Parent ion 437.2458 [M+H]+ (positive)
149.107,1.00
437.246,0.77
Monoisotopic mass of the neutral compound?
436.2387
Q: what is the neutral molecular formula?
C24H29FN6O
Major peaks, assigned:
149.107 C9H13N2+
Resolved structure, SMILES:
COc1ccc(-c2ncnc(N3CCN(Cc4c5c(nn4C)CCCC5)CC3)c2F)cc1
MS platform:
Orbitrap ID-X
Energy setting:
NCE 20
